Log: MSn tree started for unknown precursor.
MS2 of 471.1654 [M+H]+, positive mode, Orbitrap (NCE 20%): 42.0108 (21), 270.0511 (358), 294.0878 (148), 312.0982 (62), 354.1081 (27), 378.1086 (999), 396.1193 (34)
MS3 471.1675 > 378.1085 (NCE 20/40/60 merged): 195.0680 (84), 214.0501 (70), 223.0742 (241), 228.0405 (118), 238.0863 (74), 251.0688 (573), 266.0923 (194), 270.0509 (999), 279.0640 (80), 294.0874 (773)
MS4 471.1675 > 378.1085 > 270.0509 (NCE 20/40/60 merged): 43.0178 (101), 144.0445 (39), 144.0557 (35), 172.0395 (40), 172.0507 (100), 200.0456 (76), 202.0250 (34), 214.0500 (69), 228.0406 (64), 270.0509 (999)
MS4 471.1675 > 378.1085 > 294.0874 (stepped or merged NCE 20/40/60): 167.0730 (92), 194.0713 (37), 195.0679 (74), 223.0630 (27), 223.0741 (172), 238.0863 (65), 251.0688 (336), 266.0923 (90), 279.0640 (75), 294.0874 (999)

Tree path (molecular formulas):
C26H23N4O5+ -(C6H7N)-> C20H16N3O5+ -(C7H8O)-> C13H8N3O4+
Which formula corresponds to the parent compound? C26H22N4O5
Any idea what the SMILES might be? COc1ccc(C2CC(c3c(O)cc(C)oc3=O)=Nc3c(C(=O)Nc4ccccc4)cnn32)cc1
